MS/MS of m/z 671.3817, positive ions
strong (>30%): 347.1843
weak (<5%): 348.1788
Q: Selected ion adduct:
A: [2M+Na]+
Q: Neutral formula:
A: C19H24N4O
Q: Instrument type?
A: Bruker timsTOF Pro 2
Q: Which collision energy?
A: 60 eV
Q: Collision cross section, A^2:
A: 278.0
